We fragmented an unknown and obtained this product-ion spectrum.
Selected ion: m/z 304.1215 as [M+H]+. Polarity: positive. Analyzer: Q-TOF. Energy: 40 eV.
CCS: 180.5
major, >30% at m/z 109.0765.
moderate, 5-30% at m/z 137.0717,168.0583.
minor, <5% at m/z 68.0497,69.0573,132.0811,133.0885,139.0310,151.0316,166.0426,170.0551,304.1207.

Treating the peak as [M+H]+ leaves a neutral of 304.1215 - 1.0073 = 303.1142 Da.
Note: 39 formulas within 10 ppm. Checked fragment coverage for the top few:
C11H15F2N5O3 -0.2 ppm, 100%
C16H18ClN3O +1.3 ppm, 97%
C9H17N7O3S +9.5 ppm, 100%
Coverage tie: C16H18ClN3O and C11H15F2N5O3. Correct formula C16H18ClN3O, mass error +1.3 ppm, RDBE 9.
Fragment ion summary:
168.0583 C9H11ClN+, loss of C7H8N2O
137.0717 C7H9N2O+, loss of C9H10ClN
109.0765 C6H9N2+, loss of C10H10ClNO
68.0497 C4H6N+, loss of C12H13ClN2O
The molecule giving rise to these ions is Cc1n[nH]c(C)c1CC(=O)N1CCc2cc(Cl)ccc2C1 (C16H18ClN3O).
